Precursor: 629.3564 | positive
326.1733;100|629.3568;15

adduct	[2M+Na]+
neutral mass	303.1834
formula	C18H25NO3
fragments	326.1733 C18H25NNaO3+
instrument	Bruker timsTOF Pro 2
collision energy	20 eV
ccs	255.2
